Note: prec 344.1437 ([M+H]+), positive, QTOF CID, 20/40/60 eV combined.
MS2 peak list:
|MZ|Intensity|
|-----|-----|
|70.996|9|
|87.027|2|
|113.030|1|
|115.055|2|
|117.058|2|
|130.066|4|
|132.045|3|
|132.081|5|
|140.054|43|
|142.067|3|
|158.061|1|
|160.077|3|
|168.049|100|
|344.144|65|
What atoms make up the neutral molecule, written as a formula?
C18H21N3O2S
Candidate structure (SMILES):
CCCc1nc(C)c(C(=O)N2CC(C(N)=O)Cc3ccccc32)s1
